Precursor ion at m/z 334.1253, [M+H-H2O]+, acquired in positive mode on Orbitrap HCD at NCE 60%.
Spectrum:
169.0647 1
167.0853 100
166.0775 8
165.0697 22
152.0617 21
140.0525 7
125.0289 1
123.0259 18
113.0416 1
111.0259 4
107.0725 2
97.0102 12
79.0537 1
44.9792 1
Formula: C21H21NO2S
Groups: amide; alcohol; benzene ring; thiophene
Smiles: Cc1ccsc1C(O)CNC(=O)C(c1ccccc1)c1ccccc1
